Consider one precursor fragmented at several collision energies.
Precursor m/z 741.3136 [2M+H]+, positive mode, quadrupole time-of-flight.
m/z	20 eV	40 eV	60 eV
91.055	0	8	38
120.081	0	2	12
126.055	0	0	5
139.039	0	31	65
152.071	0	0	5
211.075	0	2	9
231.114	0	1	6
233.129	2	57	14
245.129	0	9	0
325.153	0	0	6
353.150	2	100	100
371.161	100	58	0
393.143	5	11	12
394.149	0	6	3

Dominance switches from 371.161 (C20H23N2O5+) to 353.150 (C20H21N2O4+) across the collision energy range.
FRAGMENTS: 371.161 C20H23N2O5+, 353.150 C20H21N2O4+, 233.129 C13H17N2O2+, 139.039 C7H7O3+, 120.081 C8H10N+, 91.055 C7H7+
FORMULA: C20H22N2O5
SMILES: C1(C(=O)N(C)Cc2cc(C(=O)O)c(C)o2)CC(=O)N(Cc2ccccc2)C1
